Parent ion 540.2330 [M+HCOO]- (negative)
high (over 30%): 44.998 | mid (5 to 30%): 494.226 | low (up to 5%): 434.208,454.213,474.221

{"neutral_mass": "495.2345", "candidate_formulas": "C16H34F4N7O4P (+0.4 ppm), C25H32F3N3O4 (+0.6 ppm), C21H39F5NO2PS (-2.3 ppm), C19H41F3N3O2PS2 (+3.6 ppm); 105 CHNOPSFCl formulas within 5 ppm", "formula": "C25H32F3N3O4", "precursor_ion": "C26H33F3N3O6-", "name": "Silodosin", "smiles": "CC(Cc1cc2c(c(C(N)=O)c1)N(CCCO)CC2)NCCOc1ccccc1OCC(F)(F)F", "instrument": "Orbitrap ID-X", "collision_energy": "NCE 15%"}
